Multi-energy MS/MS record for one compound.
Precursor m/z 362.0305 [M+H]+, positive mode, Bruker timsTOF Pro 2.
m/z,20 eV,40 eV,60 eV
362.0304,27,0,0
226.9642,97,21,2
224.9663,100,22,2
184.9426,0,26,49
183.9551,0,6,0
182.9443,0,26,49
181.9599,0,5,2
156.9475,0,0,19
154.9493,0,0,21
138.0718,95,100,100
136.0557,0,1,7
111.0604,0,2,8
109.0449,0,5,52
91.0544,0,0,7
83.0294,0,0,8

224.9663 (C8H6BrN2O+) dominates at low energy and 138.0718 (C8H9FN+) at high energy.
- What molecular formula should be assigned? C16H13BrFN3O
- Annotation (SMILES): Cc1ccc(F)cc1NCc1nnc(-c2ccccc2Br)o1
